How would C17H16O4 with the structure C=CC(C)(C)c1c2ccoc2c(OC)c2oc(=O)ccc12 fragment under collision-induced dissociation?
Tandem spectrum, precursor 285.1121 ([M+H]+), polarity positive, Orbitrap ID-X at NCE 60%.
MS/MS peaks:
strong (>30%): 199.076 212.047 227.071 240.042 253.050 255.066
medium (5-30%): 128.062 143.086 153.070 171.044 171.081 181.065 184.052 197.060 227.034 239.034
